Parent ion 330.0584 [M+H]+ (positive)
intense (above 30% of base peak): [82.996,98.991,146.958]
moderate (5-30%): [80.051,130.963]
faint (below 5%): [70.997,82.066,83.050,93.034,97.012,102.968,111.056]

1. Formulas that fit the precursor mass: C11H13FN5O2PS (-0.1 ppm), C12H15N3O4S2 (+2.2 ppm), C12H16ClN5S2 (-7.4 ppm), C12H12FN3O5S (+9.0 ppm); 82 CHNOPSFCl formulas within 10 ppm
2. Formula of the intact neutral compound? C12H15N3O4S2
3. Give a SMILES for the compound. Cc1noc(C2CCC(CNS(=O)(=O)c3cccs3)O2)n1
4. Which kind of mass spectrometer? Bruker timsTOF Pro 2
5. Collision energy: 60 eV
6. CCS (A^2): 165.2
